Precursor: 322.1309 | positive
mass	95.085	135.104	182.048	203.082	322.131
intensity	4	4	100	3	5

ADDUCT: [M+H]+
NEUTRAL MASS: 321.1244
CANDIDATE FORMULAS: C10H21F2NO8 (+0.3 ppm), C16H20ClN3O2 (-2.4 ppm), C13H20FNO7 (+3.9 ppm); 22 CHNOPSFCl formulas within 5 ppm
FORMULA: C16H20ClN3O2
SMILES: Cn1c(NC(=O)CCC2CCOCC2)nc2c(Cl)cccc21
NAME: N-(4-chloro-1-methyl-1H-1,3-benzodiazol-2-yl)-3-(oxan-4-yl)propanamide
INSTRUMENT: Orbitrap ID-X
COLLISION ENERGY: NCE 30%
